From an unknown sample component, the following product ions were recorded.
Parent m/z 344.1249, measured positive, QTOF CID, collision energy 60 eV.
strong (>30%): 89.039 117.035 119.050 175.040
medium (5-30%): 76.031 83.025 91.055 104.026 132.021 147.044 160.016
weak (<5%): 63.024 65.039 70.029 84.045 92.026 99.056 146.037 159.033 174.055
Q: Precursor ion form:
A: [M+H]+
Q: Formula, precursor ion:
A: C17H18N3O5+
Q: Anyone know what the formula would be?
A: C17H17N3O5
Q: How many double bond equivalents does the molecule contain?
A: 11
Q: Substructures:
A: amide, methoxy, benzene ring, morpholine, furan
Q: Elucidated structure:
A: COc1cccc2cc(C(=O)N3CCOC(c4nnc(C)o4)C3)oc12
